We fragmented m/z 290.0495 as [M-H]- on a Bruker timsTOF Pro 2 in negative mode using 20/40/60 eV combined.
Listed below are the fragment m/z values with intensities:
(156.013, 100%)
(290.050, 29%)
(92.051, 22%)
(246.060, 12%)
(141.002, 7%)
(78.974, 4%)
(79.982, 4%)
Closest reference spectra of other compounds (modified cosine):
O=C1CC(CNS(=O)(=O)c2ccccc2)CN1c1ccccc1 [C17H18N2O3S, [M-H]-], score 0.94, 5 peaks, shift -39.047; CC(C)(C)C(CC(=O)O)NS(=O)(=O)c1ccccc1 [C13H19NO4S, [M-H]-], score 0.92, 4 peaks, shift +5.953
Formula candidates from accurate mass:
C14H13NO4S (+0.9 ppm), C8H19Cl2N3O2S (-2.5 ppm), C10H12F2N3O3P (-5.7 ppm), C8H18ClNO6S (+8.4 ppm), C10H15ClN3O3P (+9.7 ppm); 46 CHNOPSFCl formulas within 10 ppm
Proposed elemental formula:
C14H13NO4S
In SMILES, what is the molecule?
O=C(O)c1ccc(CNS(=O)(=O)c2ccccc2)cc1
